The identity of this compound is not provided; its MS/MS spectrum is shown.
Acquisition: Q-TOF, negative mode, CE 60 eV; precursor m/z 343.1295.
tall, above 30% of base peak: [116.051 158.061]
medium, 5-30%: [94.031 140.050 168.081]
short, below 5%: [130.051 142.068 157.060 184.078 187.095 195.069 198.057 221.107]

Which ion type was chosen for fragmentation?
[M-H]-
Calculated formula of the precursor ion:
C18H19N2O5-
Q: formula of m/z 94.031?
C5H4NO-
Q: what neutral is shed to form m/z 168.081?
C6H9NO5
Molecular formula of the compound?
C18H20N2O5
Proposed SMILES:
Cc1ccc(-c2cnc(CCC(=O)N3CCOCC3C(=O)O)o2)cc1
